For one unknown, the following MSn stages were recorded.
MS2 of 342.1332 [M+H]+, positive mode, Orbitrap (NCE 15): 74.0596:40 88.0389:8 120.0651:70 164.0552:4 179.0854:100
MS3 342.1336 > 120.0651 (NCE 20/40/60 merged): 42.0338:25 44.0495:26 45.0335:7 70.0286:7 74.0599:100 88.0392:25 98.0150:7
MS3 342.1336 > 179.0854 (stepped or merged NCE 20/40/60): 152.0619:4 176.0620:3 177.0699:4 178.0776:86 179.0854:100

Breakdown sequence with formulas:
C19H20NO5+ -(C15H10O2)-> C4H10NO3+
C19H20NO5+ -(C5H9NO5)-> C14H11+
Composition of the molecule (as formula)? C19H19NO5
So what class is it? Benzenoids / Fluorenes
Name: Fmoc-O-methyl-D-Ser
Output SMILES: COCC(NC(=O)OCC1c2ccccc2-c2ccccc21)C(=O)O
